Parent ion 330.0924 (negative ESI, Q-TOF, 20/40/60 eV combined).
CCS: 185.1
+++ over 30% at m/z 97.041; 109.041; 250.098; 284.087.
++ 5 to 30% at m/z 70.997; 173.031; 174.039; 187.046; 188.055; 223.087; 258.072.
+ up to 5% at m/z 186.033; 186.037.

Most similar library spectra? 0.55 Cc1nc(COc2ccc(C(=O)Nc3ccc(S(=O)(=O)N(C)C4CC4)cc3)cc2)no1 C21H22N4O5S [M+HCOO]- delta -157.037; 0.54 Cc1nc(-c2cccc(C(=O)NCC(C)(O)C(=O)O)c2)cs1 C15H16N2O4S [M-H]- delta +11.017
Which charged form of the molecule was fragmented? [M+HCOO]-
Predicted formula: C15H15N3OS
Molecule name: 1-[(4-methyl-2-phenyl-1,3-thiazol-5-yl)methyl]-3-(prop-2-yn-1-yl)urea
Which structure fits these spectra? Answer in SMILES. C#CCNC(=O)NCc1sc(-c2ccccc2)nc1C
